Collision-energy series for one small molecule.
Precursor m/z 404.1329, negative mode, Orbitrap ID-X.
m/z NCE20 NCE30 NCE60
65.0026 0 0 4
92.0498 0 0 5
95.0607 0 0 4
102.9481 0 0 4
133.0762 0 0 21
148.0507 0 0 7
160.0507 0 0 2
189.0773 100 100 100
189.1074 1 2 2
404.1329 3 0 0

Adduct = [M-H]-
Fragments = 189.0773 C9H9N4O-
Formula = C19H18F3N5O2
Smiles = O=C(NCCn1nc(-n2nc(C)cc2C)ccc1=O)c1cccc(C(F)(F)F)c1
